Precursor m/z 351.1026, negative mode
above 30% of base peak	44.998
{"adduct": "[M+HCOO]-", "candidate_formulas": "C10H21F2O6P (+0.1 ppm), C11H21ClF2O5 (-0.5 ppm), C15H18N2O3S (+1.9 ppm), C12H16F6O2 (-3.4 ppm), C20H15FO2 (-4.0 ppm); 27 CHNOPSFCl formulas within 5 ppm", "formula": "C15H18N2O3S", "precursor_ion": "C16H19N2O5S-", "smiles": "CC(C)CS(=O)(=O)C1CN(C(=O)c2ccc(C#N)cc2)C1", "instrument": "Orbitrap ID-X", "collision_energy": "20% (normalized)"}
